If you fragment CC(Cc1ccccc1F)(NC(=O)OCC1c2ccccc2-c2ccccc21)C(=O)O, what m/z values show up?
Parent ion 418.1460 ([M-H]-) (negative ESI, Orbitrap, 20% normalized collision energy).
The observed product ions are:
109.045 4 C7H6F-
130.066 3 C9H8N-
159.044 10 C10H7O2-
176.071 16 C10H10NO2-
178.067 3
179.050 2
196.077 100
222.056 85
